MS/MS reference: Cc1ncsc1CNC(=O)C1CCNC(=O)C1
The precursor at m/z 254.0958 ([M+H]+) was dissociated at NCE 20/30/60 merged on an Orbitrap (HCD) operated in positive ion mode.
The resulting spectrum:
44.9792;7, 55.0176;2 (C3H3O+), 55.0540;3 (C4H7+), 85.0103;22, 98.0598;4 (C5H8NO+), 100.0215;9 (C4H6NS+), 112.0215;100 (C5H6NS+), 126.0551;11 (C6H8NO2+), 143.0817;15 (C6H11N2O2+), 155.0817;4 (C7H11N2O2+), 254.0962;18 (C11H16N3O2S+)
